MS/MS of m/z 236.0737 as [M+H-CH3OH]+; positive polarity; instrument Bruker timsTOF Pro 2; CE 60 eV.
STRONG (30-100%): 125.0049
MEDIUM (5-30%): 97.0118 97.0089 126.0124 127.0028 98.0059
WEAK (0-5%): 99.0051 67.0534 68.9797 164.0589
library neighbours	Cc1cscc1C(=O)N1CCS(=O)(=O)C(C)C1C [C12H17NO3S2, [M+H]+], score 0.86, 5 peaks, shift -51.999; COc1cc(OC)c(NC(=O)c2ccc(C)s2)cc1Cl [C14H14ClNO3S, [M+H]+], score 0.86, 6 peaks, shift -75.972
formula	C13H17NO3S
smiles	COC(=O)CC(NC(=O)c1sccc1C)C1CC1
